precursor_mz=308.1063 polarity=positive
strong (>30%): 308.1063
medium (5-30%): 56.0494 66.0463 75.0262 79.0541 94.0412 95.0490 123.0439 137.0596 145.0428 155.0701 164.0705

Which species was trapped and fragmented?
[M+H]+
Formulas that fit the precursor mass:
C14H17N3O3S (-0.1 ppm), C12H19FNO5P (+1.7 ppm), C9H20F3N3OS2 (-3.1 ppm), C9H17F4N3O2S (+4.1 ppm); 25 CHNOPSFCl formulas within 5 ppm
Write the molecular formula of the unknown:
C14H17N3O3S
What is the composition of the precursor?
C14H18N3O3S+
MS2 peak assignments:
164.0705 C9H10NO2+; 145.0428 C5H9N2OS+; 123.0439 C7H7O2+; 95.0490 C6H7O+; 75.0262 C3H7S+
Which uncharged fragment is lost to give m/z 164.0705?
C5H8N2OS
SMILES:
COc1ccc(C=NNC2=NC(=O)C(C)(C)S2)cc1OC
Which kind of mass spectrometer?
Orbitrap ID-X, MSn scans merged into one pseudo-MS2
Energy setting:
merged NCE 20/40/45/60
